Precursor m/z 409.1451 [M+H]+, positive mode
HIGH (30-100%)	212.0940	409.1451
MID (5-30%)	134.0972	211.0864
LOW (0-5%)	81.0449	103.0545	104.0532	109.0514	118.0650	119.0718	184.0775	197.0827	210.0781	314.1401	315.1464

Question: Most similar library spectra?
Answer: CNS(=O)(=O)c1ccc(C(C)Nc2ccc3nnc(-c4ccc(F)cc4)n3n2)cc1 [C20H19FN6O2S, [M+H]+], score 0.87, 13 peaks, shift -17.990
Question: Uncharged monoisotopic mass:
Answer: 408.1368
Question: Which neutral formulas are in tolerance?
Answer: C17H27ClFN2O4P (-0.7 ppm), C20H20N6O2S (+2.4 ppm), C16H25FN2O7S (+2.9 ppm), C14H22ClF5N4O2 (+6.6 ppm), C16H24Cl2F2N6 (-7.2 ppm); 187 CHNOPSFCl formulas within 10 ppm
Question: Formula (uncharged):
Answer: C20H20N6O2S
Question: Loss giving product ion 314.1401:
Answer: CH5NO2S
Question: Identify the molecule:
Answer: N-methyl-4-[1-({3-phenyl-[1,2,4]triazolo[4,3-b]pyridazin-6-yl}amino)ethyl]benzene-1-sulfonamide
Question: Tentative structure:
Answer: CNS(=O)(=O)c1ccc(C(C)Nc2ccc3nnc(-c4ccccc4)n3n2)cc1
Question: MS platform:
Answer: Bruker timsTOF Pro 2
Question: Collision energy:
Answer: 20/40/60 eV combined
Question: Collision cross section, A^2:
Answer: 193.2
